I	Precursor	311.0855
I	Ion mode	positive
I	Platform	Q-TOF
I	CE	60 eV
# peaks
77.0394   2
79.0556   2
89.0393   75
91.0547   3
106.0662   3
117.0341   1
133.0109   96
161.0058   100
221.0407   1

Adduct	[M+H]+
Formula	C17H14N2O2S
Groups	amide, benzene ring, thiophene
Smiles	Cc1ccc(C(N)=O)cc1NC(=O)c1csc2ccccc12
